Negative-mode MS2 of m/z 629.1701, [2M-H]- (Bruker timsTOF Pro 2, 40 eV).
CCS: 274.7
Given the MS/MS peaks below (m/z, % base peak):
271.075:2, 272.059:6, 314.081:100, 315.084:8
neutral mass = 315.0887
formula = C15H14ClN5O
precursor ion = C30H27Cl2N10O2-
fragments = 314.081 C15H13ClN5O-; 272.059 C14H11ClN3O-
smiles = N#Cc1cc(Cl)ccc1N1CCC(c2cc(O)nc(N)n2)C1
